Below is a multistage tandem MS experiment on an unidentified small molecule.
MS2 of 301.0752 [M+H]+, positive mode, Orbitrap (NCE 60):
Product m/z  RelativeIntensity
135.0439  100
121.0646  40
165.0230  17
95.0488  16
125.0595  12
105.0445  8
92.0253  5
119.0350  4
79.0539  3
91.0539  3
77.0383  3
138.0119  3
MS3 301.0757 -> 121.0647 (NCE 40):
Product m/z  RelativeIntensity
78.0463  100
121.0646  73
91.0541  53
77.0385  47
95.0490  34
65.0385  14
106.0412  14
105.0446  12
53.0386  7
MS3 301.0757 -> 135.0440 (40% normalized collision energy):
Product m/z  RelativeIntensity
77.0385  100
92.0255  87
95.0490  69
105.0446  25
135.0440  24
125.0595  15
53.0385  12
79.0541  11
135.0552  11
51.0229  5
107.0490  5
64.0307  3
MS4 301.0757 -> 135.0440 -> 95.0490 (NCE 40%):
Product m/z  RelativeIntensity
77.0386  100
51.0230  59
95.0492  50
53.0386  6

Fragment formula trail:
C14H13N4O2S+ -(C6H4N4OS)-> C8H9O+
C14H13N4O2S+ -(C6H6N4S)-> C8H7O2+ -(C2O)-> C6H7O+
Q: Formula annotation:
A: C14H12N4O2S
Q: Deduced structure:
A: COc1ccc(C(=O)CSc2ncnc3nc[nH]c23)cc1
